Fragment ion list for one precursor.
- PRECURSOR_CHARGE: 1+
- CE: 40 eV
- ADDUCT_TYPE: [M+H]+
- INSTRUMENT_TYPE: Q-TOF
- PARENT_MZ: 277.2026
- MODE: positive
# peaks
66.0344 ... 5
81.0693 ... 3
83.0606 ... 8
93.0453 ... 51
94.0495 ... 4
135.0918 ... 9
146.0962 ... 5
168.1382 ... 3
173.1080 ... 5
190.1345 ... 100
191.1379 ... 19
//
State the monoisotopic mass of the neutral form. 276.1950
Report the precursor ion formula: C15H25N4O+
Main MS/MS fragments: 190.1345 C11H16N3+; 173.1080 C11H13N2+; 135.0918 C8H11N2+; 93.0453 C5H5N2+; 83.0606 C4H7N2+
Can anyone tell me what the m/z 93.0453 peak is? C5H5N2+
Precursor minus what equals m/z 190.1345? C4H9NO
Molecular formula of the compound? C15H24N4O
What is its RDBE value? 6
Substructure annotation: amide; secondary amine; pyrimidine
SMILES: CCCNC(=O)C1(NCc2cncnc2)CCCCC1
